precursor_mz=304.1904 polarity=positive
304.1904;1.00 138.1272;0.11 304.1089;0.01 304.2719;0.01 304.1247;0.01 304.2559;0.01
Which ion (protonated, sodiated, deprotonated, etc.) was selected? [M]+
MolecularFormula: C18H26NO3+
Is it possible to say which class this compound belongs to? Tropane alkaloids
Functional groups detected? ester; alcohol; quaternary ammonium; benzene ring; piperidine; pyrrolidine
Which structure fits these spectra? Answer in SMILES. C[N+]1(C)C2CCC1CC(OC(=O)C(CO)c1ccccc1)C2
Name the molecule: Methylatropine
MS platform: Orbitrap ID-X
Energy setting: 20% (normalized)
